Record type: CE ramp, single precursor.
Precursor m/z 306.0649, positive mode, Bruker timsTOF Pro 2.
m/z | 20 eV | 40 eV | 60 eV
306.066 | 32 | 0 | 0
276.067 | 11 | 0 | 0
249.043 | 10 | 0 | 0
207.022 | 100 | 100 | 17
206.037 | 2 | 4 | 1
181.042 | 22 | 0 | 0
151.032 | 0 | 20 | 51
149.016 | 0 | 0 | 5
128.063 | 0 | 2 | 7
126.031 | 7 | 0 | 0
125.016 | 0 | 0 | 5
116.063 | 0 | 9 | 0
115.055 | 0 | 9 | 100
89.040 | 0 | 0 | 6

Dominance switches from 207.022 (C11H8ClO2+) to 115.055 (C9H7+) across the collision energy range.
Which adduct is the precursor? [M+H]+. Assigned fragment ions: 207.022 C11H8ClO2+, 181.042 C10H10ClO+, 151.032 C9H8Cl+, 115.055 C9H7+. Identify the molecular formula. C14H12ClN3O3. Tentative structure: Cc1cc2oc(C(=O)Nc3nonc3C)c(C)c2cc1Cl.
